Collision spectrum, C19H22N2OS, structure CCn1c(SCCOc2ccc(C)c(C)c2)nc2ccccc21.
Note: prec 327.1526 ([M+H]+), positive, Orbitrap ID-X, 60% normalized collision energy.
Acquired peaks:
79.054(26)
91.054(23)
105.070(80)
119.060(35)
121.101(35)
149.096(15)
150.024(58)
151.032(43)
177.048(100)
178.056(45)
179.064(68)
205.079(23)
